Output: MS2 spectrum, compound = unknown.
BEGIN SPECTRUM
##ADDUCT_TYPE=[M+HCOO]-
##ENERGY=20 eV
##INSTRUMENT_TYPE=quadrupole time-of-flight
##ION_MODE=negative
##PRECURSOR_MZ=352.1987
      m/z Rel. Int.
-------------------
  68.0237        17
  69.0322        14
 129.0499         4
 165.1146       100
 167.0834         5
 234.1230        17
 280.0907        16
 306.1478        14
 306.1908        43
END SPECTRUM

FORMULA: C15H25N5O2
GROUPS: amide; alcohol; tertiary amine; piperidine
SMILES: C1(O)(Cn2ccnn2)CCCN(C(=O)CN(CC)C2CC2)C1
